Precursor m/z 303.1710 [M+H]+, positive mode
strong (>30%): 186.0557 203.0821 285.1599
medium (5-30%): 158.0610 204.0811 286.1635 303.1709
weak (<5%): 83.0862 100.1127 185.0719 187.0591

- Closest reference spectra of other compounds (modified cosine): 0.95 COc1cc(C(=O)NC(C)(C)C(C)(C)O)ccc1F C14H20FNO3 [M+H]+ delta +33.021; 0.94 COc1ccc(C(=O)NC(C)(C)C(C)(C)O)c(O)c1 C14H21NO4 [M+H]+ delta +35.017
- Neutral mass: 302.1630
- Based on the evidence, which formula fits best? C17H22N2O3
- Neutral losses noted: H2O (water) to 285.1599
- Which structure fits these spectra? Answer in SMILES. COc1nc(C(=O)NC(C)(C)C(C)(C)O)cc2ccccc12
- MS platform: Bruker timsTOF Pro 2
- Which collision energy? 20 eV
- CCS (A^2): 171.1
